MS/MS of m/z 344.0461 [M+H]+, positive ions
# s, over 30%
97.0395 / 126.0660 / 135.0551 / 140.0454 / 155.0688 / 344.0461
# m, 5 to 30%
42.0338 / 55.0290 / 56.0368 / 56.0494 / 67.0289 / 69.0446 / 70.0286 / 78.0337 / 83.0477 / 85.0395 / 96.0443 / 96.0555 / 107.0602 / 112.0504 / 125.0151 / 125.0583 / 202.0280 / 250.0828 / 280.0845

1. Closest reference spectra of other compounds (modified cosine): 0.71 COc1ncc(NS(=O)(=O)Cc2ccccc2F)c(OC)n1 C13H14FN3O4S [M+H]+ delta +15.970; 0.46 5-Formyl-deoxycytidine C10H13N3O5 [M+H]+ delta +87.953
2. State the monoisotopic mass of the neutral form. 343.0394
3. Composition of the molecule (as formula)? C13H14ClN3O4S
4. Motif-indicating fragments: 125.0151 = chlorobenzyl
5. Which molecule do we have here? 1-(3-chlorophenyl)-N-(2,4-dimethoxypyrimidin-5-yl)methanesulfonamide
6. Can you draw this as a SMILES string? COc1ncc(NS(=O)(=O)Cc2cccc(Cl)c2)c(OC)n1
7. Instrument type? Orbitrap ID-X, MSn scans merged into one pseudo-MS2
8. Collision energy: stepped or merged NCE 20/30/40/60
